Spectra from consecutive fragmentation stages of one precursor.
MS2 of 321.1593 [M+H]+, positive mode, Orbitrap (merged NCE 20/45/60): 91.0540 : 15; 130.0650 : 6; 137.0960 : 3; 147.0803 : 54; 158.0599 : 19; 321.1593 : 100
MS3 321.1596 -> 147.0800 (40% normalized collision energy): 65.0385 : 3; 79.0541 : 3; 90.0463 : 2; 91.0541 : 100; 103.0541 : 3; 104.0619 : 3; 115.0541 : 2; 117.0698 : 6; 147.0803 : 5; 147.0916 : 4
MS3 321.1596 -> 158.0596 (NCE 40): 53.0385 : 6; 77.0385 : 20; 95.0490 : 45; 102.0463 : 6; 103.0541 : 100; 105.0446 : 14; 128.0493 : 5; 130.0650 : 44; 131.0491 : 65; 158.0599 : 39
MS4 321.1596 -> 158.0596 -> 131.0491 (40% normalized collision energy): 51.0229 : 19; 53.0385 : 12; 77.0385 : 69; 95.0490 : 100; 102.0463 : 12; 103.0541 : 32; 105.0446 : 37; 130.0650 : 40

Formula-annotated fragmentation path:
C20H21N2O2+ -(C10H10N2O)-> C10H11O+
C20H21N2O2+ -(C10H13NO)-> C10H8NO+ -(CHN)-> C9H7O+
{"formula": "C20H20N2O2", "smiles": "c1(CCC)ccc(C(=O)NCc2ccc(-c3ccoc3)nc2)cc1"}
